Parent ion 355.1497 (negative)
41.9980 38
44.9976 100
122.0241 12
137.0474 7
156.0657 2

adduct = [M+HCOO]-
formula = C15H22N2O5
fragments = 137.0474 C7H7NO2-; 41.9980 CNO-
groups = alcohol, methoxy, urea, benzene ring
smiles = COc1ccc(NC(=O)NCC2(O)CCOCC2)c(OC)c1
instrument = Orbitrap ID-X
collision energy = NCE 60
